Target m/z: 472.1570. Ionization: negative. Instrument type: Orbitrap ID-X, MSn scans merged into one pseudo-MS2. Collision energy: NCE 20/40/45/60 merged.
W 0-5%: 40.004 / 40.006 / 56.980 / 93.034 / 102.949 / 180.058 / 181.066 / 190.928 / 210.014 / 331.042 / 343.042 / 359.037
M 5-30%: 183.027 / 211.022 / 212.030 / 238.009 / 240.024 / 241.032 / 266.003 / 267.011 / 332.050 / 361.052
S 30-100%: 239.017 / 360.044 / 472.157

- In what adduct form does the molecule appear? [M-H]-
- Calc. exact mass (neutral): 473.1661
- Formula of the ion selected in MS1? C28H26NO4S-
- Major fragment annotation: 361.052 C21H13O4S-; 267.011 C15H7O3S-; 241.032 C14H9O2S-; 240.024 C14H8O2S-; 239.017 C14H7O2S-; 238.009 C14H6O2S-; 212.030 C13H8OS-; 211.022 C13H7OS-
- Label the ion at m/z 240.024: C14H8O2S-
- what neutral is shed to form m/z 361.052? C7H13N
- Neutral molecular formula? C28H27NO4S
- What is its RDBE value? 16
- Which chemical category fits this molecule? Carbonyl compounds
- functional_groups: ketone, phenol, tertiary amine, benzene ring, piperidine, thiophene
- Structure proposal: C1CCCCN1CCOc1ccc(C(=O)c2c(-c3ccc(O)cc3)sc3cc(O)ccc23)cc1
- Molecule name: raloxifene
